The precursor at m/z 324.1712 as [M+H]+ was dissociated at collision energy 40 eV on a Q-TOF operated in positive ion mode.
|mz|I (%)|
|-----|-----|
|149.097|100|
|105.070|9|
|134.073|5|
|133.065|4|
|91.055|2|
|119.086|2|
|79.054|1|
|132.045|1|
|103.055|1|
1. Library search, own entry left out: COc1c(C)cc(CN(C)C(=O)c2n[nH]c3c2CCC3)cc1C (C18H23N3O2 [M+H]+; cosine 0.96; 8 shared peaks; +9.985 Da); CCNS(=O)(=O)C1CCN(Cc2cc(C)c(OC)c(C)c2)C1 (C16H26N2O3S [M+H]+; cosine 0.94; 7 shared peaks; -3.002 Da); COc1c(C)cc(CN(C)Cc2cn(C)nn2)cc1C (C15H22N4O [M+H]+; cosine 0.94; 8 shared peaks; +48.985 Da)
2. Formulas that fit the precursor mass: C19H21N3O2 (+1.7 ppm), C14H21F4N3O (+5.7 ppm), C12H18FN9O (+6.5 ppm), C14H27FNO4P (-7.0 ppm), C14H19F2N7 (-9.5 ppm); 27 CHNOPSFCl formulas within 10 ppm
3. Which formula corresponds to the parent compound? C19H21N3O2
4. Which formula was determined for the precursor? C19H22N3O2+
5. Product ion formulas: 149.097 C10H13O+, 134.073 C7H8N3+, 105.070 C8H9+
6. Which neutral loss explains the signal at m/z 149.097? C9H9N3O
7. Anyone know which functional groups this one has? methoxy, benzene ring, pyrimidine
8. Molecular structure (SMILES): COc1c(C)cc(CN(C)c2nc3ccccc3c(=O)[nH]2)cc1C
